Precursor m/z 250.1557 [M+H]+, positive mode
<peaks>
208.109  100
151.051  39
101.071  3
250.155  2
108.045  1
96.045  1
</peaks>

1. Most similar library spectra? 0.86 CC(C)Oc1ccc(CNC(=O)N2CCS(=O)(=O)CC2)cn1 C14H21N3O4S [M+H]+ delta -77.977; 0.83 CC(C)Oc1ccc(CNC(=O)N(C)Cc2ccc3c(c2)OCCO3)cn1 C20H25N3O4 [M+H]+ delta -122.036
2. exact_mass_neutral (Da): 249.1477
3. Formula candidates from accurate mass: C10H20FN3O3 (-1.8 ppm), C13H19N3O2 (+2.8 ppm), C11H24NO3P (-3.8 ppm), C12H24ClNO2 (-4.5 ppm); 5 CHNOPSFCl formulas within 10 ppm
4. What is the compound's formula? C13H19N3O2
5. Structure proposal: C(NC(=O)N1CCC1)c1ccc(OC(C)C)nc1
6. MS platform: Bruker timsTOF Pro 2
7. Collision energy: 20 eV
